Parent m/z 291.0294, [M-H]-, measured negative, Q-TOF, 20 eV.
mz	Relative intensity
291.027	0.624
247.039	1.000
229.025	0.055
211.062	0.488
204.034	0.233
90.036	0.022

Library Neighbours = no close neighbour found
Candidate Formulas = C9H9F5O5 (-1.2 ppm), C12H9ClN4O3 (+1.2 ppm), C9H16Cl2F2N2S (-4.3 ppm), C21H8S (+6.9 ppm), C8H15F2O5PS (+7.2 ppm); 69 CHNOPSFCl formulas within 10 ppm
Formula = C12H9ClN4O3
Smiles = Nc1nccnc1C(=O)Nc1cc(Cl)cc(C(=O)O)c1
Name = 3-(3-aminopyrazine-2-amido)-5-chlorobenzoic acid
